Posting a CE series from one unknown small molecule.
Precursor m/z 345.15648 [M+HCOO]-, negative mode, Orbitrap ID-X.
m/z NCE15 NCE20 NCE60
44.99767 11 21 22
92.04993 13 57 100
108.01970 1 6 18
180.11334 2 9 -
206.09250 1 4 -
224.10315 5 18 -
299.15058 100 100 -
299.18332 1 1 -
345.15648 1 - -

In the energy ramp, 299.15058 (C16H19N4O2-) starts as the base peak and 92.04993 (C6H6N-) ends as it.
What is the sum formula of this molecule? C16H20N4O2. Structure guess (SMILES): O=C(Nc1ccccc1)Nc1cnn(CC2CCOCC2)c1.
